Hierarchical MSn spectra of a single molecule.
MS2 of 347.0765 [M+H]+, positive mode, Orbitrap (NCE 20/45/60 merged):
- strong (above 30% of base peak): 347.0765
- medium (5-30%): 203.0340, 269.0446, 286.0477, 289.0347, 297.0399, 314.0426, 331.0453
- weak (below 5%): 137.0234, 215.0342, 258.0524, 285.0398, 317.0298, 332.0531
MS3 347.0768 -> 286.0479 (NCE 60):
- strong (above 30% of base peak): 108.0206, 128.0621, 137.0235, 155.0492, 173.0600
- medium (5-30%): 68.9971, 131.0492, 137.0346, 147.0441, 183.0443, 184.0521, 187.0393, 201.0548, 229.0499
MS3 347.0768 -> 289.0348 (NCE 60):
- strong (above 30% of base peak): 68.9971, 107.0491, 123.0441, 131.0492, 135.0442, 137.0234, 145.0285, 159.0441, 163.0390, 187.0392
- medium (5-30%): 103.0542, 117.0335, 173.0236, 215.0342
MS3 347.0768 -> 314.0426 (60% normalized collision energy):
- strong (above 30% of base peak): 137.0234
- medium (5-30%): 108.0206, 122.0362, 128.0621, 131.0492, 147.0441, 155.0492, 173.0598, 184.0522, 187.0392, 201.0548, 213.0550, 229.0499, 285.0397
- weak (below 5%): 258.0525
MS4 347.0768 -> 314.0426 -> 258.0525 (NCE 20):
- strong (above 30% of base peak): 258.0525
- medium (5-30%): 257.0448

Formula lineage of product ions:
C17H15O8+ -(C2H5O2)-> C15H10O6+
C17H15O8+ -(C3H6O)-> C14H9O7+
C17H15O8+ -(CH5O)-> C16H10O7+ -(C2O2)-> C14H10O5+
{"formula": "C17H14O8", "name": "Axillarin", "smiles": "COc1c(-c2ccc(O)c(O)c2)oc2cc(O)c(OC)c(O)c2c1=O"}
